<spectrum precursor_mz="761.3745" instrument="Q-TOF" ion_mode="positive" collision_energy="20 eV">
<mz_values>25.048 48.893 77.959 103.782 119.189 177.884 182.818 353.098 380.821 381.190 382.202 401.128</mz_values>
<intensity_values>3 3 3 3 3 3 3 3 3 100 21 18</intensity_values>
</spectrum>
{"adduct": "[2M+H]+", "neutral_mass": "380.1848", "formula": "C21H24N4O3"}
